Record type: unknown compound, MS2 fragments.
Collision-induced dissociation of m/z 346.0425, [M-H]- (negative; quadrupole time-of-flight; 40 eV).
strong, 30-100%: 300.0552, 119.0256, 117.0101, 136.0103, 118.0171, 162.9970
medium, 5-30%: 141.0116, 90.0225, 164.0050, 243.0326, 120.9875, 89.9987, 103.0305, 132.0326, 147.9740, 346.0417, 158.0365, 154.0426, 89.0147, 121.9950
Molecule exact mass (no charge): 347.0495. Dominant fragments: 300.0552 C15H11ClN3O2-; 243.0326 C13H8ClN2O-; 162.9970 C7H3N2OS-; 136.0103 C6H4N2S-; 120.9875 C5HN2S-; 119.0256 C6H3N2O-; 117.0101 C6HN2O-; 90.0225 C5H2N2-. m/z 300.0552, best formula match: C15H11ClN3O2-. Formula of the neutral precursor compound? C16H14ClN3O2S. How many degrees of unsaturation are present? 11. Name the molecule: N-(3-chloro-4-methylphenyl)-5-cyano-N-methyl-6-(methylsulfanyl)-2-oxo-1,2-dihydropyridine-3-carboxamide. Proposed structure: CSc1[nH]c(=O)c(C(=O)N(C)c2ccc(C)c(Cl)c2)cc1C#N.
